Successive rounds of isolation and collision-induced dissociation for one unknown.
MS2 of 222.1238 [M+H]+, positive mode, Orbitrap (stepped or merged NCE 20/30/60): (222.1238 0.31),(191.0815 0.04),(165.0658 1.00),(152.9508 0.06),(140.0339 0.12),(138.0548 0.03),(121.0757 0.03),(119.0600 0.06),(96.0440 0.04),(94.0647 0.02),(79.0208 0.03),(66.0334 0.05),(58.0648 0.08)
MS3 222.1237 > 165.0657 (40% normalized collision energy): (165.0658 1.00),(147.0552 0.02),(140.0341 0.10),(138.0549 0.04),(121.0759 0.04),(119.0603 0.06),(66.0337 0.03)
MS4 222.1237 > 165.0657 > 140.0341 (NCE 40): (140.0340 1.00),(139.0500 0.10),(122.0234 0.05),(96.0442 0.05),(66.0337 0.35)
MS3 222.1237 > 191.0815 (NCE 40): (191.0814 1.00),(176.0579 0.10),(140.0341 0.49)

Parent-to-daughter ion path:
C11H16N3O2+ -(C3H7N)-> C8H9N2O2+
C11H16N3O2+ -(CH5N)-> C10H11N2O2+
1. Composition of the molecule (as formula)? C11H15N3O2
2. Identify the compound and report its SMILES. CN1CCN(c2cc(C(=O)O)ccn2)CC1
